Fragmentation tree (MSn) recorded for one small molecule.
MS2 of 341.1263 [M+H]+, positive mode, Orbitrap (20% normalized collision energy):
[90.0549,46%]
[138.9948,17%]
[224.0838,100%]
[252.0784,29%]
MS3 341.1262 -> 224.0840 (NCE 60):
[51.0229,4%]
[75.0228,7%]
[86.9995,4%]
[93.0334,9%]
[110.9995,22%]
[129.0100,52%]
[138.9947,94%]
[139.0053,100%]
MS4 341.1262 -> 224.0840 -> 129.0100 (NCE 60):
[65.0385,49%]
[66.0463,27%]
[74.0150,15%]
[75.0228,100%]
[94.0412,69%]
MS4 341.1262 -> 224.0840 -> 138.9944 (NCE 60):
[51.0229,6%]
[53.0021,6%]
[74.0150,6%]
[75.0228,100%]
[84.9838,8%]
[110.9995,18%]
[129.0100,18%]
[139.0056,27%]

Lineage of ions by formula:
C16H22ClN2O4+ -(C4H7NO3)-> C12H15ClNO+ -(C5H11N)-> C7H4ClO+
Proposed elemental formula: C16H21ClN2O4
Q: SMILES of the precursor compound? CC(C)CC(NC(=O)c1ccc(Cl)cc1)C(=O)NCCC(=O)O
